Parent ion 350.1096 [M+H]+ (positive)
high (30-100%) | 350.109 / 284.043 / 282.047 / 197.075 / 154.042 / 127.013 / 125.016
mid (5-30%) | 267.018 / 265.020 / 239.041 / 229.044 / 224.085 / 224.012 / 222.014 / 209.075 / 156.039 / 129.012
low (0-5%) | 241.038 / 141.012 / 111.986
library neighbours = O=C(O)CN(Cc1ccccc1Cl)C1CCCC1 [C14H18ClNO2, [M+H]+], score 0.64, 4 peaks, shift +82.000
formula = C17H20ClN3OS
fragments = 282.047 C12H13ClN3OS+; 197.075 C9H13N2OS+; 125.016 C7H6Cl+
diagnostic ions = 125.016 = chlorobenzyl
smiles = C(N)c1nc(C(=O)N(Cc2ccccc2Cl)C2CCCC2)cs1
instrument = Bruker timsTOF Pro 2
collision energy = 20 eV
ccs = 180.5
